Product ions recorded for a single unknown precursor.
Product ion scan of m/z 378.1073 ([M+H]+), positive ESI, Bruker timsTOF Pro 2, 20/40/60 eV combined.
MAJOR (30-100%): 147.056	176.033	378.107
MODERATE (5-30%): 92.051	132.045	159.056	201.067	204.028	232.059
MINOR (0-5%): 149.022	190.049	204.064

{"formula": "C18H14F3N3O3", "smiles": "O=C(CCn1ncc(=O)c2ccccc21)Nc1ccc(OC(F)(F)F)cc1"}
